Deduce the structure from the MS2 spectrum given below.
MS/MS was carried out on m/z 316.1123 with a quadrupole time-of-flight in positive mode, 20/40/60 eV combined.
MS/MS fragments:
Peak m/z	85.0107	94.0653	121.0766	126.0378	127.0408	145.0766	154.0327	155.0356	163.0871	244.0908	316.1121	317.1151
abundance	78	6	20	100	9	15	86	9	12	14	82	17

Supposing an [M+H]+ ion, M works out to 316.1123 - 1.0073 = 315.1050 Da.
Within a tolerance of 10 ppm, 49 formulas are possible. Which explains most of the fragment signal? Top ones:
C13H18FN3O3S -0.8 ppm, 92%
C16H17N3O2S +2.8 ppm, 95%
C11H18ClN7S +5.5 ppm, 87%
C9H14FN9OS +7.7 ppm, 93%
C13H21N3O2S2 -7.9 ppm, 89%
C16H17N3O2S was retained as the molecular formula: +2.8 ppm, RDBE 10, best fragment agreement.
Working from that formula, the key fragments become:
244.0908 C13H14N3S+, loss of C3H4O2
154.0327 C7H8NOS+, loss of C9H10N2O
145.0766 C9H9N2+, loss of C7H9NO2S
126.0378 C6H8NS+, loss of C10H10N2O2
121.0766 C7H9N2+, loss of C9H9NO2S
Each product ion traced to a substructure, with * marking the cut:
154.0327 *C(=O)Cc1nc(C)sc1C
126.0378 *Cc1nc(C)sc1C
Answer: 5-[2-(2,5-dimethyl-1,3-thiazol-4-yl)acetyl]-2,3,4,5-tetrahydro-1H-1,5-benzodiazepin-2-one; C16H17N3O2S; Cc1nc(CC(=O)N2CCC(=O)Nc3ccccc32)c(C)s1
